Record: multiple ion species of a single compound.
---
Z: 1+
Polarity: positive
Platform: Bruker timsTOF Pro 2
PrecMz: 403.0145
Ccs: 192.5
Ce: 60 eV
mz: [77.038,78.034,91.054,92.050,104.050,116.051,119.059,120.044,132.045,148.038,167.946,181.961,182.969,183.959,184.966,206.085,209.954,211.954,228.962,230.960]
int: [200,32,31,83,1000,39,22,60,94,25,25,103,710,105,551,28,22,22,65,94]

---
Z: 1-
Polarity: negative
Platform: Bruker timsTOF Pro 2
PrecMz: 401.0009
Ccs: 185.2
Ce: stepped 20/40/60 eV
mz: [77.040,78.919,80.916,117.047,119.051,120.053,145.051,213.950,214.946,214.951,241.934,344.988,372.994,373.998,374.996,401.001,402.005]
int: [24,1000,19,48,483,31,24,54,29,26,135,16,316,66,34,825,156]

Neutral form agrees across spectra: 402.0072 from 403.0145 as [M+H]+, 402.0082 from 401.0009 as [M-H]-.
Question: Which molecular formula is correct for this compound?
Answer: C15H11BrN6O3
Question: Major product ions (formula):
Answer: from the [M-H]- precursor, 78.919 Br-
Question: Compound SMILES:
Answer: O=C(Cn1nnc(-c2ccccc2)n1)Nc1ccc([N+](=O)[O-])cc1Br
